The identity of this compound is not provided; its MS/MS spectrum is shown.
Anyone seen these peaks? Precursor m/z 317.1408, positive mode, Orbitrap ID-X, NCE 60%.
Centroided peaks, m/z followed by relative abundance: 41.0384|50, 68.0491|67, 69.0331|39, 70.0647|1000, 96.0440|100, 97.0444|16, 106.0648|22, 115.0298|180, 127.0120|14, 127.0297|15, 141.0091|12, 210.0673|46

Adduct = [M+H]+
Neutral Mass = 316.1336
Precursor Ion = C16H18FN4O2+
Fragments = 210.0673 C9H9FN3O2+; 115.0298 C4H4FN2O+; 96.0440 C5H6NO+; 70.0647 C4H8N+; 69.0331 C4H5O+; 68.0491 C4H6N+; 41.0384 C3H5+
Diagnostic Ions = 70.0647 = pyrrolinium (proline/pyrrolidine immonium)
Formula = C16H17FN4O2
Rdbe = 10
Groups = urea; benzene ring; pyrrolidine; pyrimidine; aryl fluoride
Smiles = Cc1ccc(NC(=O)N2CCC(Oc3ncc(F)cn3)C2)cc1
